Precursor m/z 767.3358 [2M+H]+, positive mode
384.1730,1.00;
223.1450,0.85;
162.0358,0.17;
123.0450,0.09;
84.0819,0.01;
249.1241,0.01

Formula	C21H22FN3O3
Smiles	Cc1cc(C(=O)NC2CCN(C(=O)c3c[nH]c4cc(F)ccc34)CC2)c(C)o1
Instrument	Bruker timsTOF Pro 2
Collision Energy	stepped 20/40/60 eV
Ccs	281.7
